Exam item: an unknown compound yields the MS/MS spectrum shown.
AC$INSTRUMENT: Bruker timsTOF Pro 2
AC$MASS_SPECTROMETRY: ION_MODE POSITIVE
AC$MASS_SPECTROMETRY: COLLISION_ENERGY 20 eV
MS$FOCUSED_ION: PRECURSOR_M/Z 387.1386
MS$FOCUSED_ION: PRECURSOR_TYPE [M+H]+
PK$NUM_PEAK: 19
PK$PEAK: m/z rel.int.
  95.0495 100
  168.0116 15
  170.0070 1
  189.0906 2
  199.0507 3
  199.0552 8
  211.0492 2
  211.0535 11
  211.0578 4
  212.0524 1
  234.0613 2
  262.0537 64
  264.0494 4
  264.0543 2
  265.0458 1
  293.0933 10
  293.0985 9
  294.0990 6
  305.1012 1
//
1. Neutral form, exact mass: 386.1300
2. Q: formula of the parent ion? C20H23N2O4S+
3. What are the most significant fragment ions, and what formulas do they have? 262.0537 C13H12NO3S+, 211.0535 C9H11N2O2S+, 168.0116 C7H6NO2S+, 95.0495 C6H7O+
4. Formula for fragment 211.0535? C9H11N2O2S+
5. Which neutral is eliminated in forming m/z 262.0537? C7H11NO
6. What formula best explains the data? C20H22N2O4S
7. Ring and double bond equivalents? 11
8. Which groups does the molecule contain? amide; furan; thiophene
9. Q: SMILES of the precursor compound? Cc1ccc(CN(C)C(=O)c2ccc(C(=O)N(C)Cc3ccc(C)o3)s2)o1
10. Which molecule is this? N2,N5-dimethyl-N2,N5-bis[(5-methylfuran-2-yl)methyl]thiophene-2,5-dicarboxamide
